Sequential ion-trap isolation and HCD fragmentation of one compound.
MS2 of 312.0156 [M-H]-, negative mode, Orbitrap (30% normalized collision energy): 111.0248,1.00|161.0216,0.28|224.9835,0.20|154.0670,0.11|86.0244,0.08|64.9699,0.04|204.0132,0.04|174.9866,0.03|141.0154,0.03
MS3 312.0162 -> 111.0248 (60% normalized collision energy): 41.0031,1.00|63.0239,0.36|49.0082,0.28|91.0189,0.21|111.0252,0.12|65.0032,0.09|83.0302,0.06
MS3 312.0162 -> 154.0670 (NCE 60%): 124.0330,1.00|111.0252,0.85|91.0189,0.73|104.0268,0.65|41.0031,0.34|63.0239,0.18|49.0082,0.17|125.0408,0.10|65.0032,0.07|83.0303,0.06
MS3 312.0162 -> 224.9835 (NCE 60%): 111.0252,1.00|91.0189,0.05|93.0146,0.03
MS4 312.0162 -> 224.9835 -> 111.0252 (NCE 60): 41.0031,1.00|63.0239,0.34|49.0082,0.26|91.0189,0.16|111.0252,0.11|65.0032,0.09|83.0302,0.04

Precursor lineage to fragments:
C10H9F3NO5S- -(C4H5F2NO4S)-> C6H4FO-
C10H9F3NO5S- -(C3H5NO2)-> C7H4F3O3S- -(CF2O2S)-> C6H4FO-
1. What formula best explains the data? C10H10F3NO5S
2. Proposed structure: c1c(F)ccc(OC(F)F)c1S(=O)(=O)N(C)CC(=O)O
